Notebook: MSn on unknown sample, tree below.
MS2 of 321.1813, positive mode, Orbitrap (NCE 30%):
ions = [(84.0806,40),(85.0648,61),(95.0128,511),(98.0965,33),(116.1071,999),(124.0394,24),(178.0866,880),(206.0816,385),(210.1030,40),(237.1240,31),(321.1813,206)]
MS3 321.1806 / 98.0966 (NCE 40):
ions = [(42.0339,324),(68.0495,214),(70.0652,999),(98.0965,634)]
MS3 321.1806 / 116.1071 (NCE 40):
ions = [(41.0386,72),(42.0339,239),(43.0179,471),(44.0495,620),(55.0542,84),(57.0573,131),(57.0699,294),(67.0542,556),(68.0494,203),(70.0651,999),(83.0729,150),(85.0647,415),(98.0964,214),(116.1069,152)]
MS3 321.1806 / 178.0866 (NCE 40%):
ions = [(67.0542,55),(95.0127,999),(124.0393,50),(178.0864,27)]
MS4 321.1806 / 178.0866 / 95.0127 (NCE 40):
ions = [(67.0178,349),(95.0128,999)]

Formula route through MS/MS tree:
C17H25N2O4+, minus C11H13NO4 gives C6H12N+
C17H25N2O4+, minus C11H11NO3 gives C6H14NO+
C17H25N2O4+, minus C7H13NO2 gives C10H12NO2+, minus C5H9N gives C5H3O2+
ADDUCT: [M+H]+
FORMULA: C17H24N2O4
SMILES: CN(CC1CCCO1)C(=O)C1CCN(C(=O)c2ccoc2)CC1
